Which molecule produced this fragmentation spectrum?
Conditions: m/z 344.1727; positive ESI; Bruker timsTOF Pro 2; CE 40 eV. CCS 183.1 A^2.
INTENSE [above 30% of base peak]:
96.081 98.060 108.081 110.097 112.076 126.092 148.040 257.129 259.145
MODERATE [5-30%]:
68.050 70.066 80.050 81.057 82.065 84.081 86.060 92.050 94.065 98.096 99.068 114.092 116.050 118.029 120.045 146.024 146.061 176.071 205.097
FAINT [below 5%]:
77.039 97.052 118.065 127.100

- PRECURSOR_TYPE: [M+H]+
- Anyone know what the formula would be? C17H21N5O3
- Output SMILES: COc1cc(C#N)ccc1OCCN1CCC(O)(Cn2ccnn2)C1
